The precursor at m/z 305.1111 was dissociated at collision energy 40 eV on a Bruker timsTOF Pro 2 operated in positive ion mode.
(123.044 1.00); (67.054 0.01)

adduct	[M+H]+
neutral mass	304.1035
candidate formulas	C13H15F3N2O3 (+1.1 ppm), C12H20ClF3O3 (-4.9 ppm), C13H18F2N2O2S (-6.2 ppm), C15H22ClFOS (-8.4 ppm); 48 CHNOPSFCl formulas within 10 ppm
formula	C13H15F3N2O3
fragments	123.044 C7H7O2+
smiles	Cc1coc(C)c1C(=O)N1CC(C(N)=O)C(C(F)(F)F)C1
